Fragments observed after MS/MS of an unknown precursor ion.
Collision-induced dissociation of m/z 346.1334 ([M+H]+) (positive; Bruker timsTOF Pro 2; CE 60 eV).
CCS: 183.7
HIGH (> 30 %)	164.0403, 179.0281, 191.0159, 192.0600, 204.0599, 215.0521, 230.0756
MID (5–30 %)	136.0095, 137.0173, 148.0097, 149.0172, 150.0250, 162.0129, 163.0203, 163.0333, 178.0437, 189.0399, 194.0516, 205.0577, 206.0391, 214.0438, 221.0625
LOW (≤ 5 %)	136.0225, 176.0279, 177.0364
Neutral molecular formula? C16H19N5O2S
Putative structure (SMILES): CCc1cc2c(N3CC(OC)CC3c3nnc(C)o3)ncnc2s1
